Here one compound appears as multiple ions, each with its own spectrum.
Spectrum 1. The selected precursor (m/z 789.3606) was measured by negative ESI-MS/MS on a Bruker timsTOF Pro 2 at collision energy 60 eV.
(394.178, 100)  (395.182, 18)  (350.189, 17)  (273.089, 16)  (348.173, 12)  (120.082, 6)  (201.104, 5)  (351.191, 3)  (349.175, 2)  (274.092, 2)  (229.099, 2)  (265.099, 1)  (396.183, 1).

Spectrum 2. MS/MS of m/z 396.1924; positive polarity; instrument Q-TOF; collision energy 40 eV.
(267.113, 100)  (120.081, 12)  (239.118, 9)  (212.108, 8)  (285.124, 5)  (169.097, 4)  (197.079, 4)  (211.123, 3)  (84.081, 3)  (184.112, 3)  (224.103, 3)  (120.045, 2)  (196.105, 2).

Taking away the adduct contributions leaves 395.1839 from 789.3606 as [2M-H]-; 395.1851 from 396.1924 as [M+H]+.
Q: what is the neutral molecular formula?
C22H25N3O4
Top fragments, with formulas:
from the [M+H]+ precursor, 285.124 C16H17N2O3+; 267.113 C16H15N2O2+; 239.118 C15H15N2O+; 211.123 C14H15N2+; 120.081 C8H10N+
Compound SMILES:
CC(C)(C(=O)Nc1cccc(C(=O)N2CCCCC2C(=O)O)c1)c1cccnc1
